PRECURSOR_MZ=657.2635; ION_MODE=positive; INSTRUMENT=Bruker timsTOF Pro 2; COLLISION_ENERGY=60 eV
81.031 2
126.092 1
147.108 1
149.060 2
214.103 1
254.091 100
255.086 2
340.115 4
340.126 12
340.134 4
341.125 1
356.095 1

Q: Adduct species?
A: [2M+Na]+
Q: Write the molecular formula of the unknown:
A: C16H19N3O4
Q: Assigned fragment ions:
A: 254.091 C12H13N3NaO2+
Q: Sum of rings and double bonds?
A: 9
Q: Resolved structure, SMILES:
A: CCOc1ccc(C(=O)Nc2cnn(C(C)(C)C(=O)O)c2)cc1
Q: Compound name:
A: 2-[4-(4-ethoxybenzamido)-1H-pyrazol-1-yl]-2-methylpropanoic acid
